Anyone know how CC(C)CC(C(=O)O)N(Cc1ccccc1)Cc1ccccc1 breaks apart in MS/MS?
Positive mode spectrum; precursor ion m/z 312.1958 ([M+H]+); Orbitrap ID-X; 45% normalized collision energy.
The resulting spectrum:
[mz 312.1987 intens 5 | mz 202.1347 intens 16 | mz 190.1234 intens 24 | mz 174.1288 intens 6 | mz 172.1129 intens 13 | mz 158.0967 intens 6 | mz 146.0969 intens 100 | mz 135.0808 intens 4 | mz 132.0811 intens 51 | mz 131.0857 intens 3 | mz 122.0715 intens 7 | mz 119.0858 intens 5 | mz 117.0702 intens 7 | mz 108.0559 intens 16 | mz 105.0699 intens 3 | mz 100.0758 intens 7 | mz 96.0558 intens 3 | mz 86.0602 intens 11 | mz 57.0700 intens 4 | mz 44.0496 intens 15]
